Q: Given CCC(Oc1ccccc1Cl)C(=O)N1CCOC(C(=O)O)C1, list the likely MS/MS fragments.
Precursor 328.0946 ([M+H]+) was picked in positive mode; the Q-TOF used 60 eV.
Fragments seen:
tall: 86.0607 [C4H8NO+] / 141.0114 [C7H6ClO+]
medium: 111.0002 [C6H4Cl+] / 99.0001 [C5H4Cl+] / 132.0667 [C5H10NO3+] / 77.0397 [C6H5+] / 126.9957 [C6H4ClO+] / 140.0709 [C7H10NO2+] / 113.0156 [C6H6Cl+] / 129.0115 [C6H6ClO+]
short: 119.0505 [C8H7O+]
CCS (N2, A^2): 168.4
